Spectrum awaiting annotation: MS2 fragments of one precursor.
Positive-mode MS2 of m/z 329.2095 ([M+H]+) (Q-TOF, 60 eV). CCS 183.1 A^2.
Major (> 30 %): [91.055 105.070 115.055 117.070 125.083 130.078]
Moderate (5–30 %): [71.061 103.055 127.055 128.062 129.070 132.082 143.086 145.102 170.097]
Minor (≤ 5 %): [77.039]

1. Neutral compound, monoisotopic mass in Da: 328.2012
2. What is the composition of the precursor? C17H25N6O+
3. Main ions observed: 145.102 C11H13+; 130.078 C10H10+; 128.062 C10H8+; 125.083 C5H9N4+; 117.070 C9H9+; 115.055 C9H7+; 105.070 C8H9+; 91.055 C7H7+
4. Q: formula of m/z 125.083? C5H9N4+
5. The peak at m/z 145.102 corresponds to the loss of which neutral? C6H12N6O
6. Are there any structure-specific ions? 91.055 = benzyl/tropylium
7. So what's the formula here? C17H24N6O
8. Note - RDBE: 9
9. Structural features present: aniline nitrogen; urea; benzene ring
10. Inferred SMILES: CCC1c2ccccc2CCN1C(=O)NCc1nnc(N(C)C)[nH]1
